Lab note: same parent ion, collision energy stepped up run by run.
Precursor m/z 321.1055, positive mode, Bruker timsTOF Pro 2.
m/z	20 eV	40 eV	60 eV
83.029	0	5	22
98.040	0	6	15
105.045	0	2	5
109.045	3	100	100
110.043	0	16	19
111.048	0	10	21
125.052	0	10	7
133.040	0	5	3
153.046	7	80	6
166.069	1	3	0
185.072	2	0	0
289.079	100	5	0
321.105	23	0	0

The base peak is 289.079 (C15H11F2N2O2+) when the collision energy is low and 109.045 (C7H6F+) when it is high.
Question: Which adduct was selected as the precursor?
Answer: [M+H]+
Question: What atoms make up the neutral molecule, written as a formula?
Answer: C16H14F2N2O3
Question: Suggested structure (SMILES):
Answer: COC(=O)Nc1cc(NC(=O)Cc2ccc(F)cc2)ccc1F
